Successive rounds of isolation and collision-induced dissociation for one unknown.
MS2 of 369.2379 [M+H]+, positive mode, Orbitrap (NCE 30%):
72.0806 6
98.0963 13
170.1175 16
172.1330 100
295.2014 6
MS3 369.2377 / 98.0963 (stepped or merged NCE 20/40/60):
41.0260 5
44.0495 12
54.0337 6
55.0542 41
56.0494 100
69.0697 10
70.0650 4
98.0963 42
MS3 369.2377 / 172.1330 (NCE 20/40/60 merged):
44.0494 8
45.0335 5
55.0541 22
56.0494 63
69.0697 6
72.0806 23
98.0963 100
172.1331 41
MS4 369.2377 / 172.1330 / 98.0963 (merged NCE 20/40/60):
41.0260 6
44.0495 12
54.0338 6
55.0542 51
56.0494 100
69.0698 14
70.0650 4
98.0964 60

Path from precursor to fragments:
C19H33N2O5+, minus C13H21NO5 gives C6H12N+
C19H33N2O5+, minus C10H15NO3 gives C9H18NO2+, minus C3H6O2 gives C6H12N+
Formula: C19H32N2O5
Smiles: CCCC(NC(C)C(=O)N1C(C(=O)O)CC2CCCCC21)C(=O)OCC
Name: Perindopril
